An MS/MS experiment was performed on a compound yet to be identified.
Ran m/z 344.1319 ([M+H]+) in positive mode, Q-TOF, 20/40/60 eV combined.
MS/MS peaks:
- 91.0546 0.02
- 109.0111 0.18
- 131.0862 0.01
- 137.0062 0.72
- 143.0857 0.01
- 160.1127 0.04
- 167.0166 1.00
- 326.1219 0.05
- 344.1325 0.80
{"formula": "C19H21NO3S", "smiles": "O=C(c1cc2c(s1)CCOC2)N1CCC(CO)(c2ccccc2)C1", "name": "(3-phenyl-1-{4H,6H,7H-thieno[3,2-c]pyran-2-carbonyl}pyrrolidin-3-yl)methanol"}
